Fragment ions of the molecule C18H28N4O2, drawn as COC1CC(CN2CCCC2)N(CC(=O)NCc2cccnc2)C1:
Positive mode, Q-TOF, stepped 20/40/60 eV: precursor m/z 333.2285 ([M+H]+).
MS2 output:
> 333.230;100
> 262.156;55
> 94.066;13
> 230.130;12
> 97.066;12
> 92.050;7
> 126.092;7
> 86.061;6
> 137.072;4
> 93.058;4
> 135.056;4
> 109.077;3
> 221.117;3
> 128.108;2
Collision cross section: 180.3
